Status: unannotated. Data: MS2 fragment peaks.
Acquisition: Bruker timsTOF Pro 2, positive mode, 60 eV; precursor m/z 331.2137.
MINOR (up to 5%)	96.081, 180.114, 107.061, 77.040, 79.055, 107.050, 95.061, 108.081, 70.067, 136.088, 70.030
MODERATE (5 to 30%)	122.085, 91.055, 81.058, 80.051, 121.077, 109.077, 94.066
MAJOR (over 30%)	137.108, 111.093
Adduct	[M+H]+
Formula	C18H26N4O2
Smiles	CCOc1ccccc1CNC(=O)NC(C)c1c(C)nn(C)c1C
